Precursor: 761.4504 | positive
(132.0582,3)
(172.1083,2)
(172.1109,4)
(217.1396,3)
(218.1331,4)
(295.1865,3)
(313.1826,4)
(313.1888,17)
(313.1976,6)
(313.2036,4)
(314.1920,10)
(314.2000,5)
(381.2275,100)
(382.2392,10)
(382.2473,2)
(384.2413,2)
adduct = [2M+H]+
formula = C22H28N4O2
fragments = 381.2275 C22H29N4O2+; 313.2036 C18H25N4O+; 172.1109 C12H14N+
smiles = O=C(NC1CC(Cn2ccnc2)CC1O)C1(c2cccnc2)CC2(CCC2)C1
instrument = Bruker timsTOF Pro 2
collision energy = 60 eV
ccs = 270.8
